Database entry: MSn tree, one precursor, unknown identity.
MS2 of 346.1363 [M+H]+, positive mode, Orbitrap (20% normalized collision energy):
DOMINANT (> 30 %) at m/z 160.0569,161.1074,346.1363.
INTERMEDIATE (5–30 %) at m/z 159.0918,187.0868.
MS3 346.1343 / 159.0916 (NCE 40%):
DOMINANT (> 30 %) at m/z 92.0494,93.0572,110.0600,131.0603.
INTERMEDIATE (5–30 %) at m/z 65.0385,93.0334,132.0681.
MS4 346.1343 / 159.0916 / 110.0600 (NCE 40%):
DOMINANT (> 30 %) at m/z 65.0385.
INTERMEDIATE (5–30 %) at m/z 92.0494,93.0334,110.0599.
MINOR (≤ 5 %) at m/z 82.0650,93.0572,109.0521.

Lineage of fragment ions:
C18H18F2N3O2+, minus C8H7F2NO2 gives C10H11N2+
1. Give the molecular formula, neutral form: C18H17F2N3O2
2. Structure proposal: c1(NC(=O)Nc2ccc(OC(F)F)cc2)cn(CC)c2ccccc12
